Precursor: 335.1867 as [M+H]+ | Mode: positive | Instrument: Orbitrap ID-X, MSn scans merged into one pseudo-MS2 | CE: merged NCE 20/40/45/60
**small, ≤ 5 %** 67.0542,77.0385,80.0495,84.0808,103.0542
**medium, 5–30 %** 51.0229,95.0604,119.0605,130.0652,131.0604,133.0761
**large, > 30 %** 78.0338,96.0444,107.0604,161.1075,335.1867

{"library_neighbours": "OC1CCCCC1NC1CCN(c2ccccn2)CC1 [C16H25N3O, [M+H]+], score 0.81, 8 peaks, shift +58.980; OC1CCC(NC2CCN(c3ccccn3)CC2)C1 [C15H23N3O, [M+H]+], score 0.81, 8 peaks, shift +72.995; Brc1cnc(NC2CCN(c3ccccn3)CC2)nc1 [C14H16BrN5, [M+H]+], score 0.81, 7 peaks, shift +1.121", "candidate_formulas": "C20H22N4O (+0.2 ppm), C16H27FO6 (+0.8 ppm), C17H23FN4O2 (-3.2 ppm); 17 CHNOPSFCl formulas within 5 ppm", "formula": "C20H22N4O", "groups": "amide, nitrile, benzene ring, pyridine, pyrrolidine", "smiles": "N#Cc1ccc(CCC(=O)NCC2CCCN2c2ccccn2)cc1"}
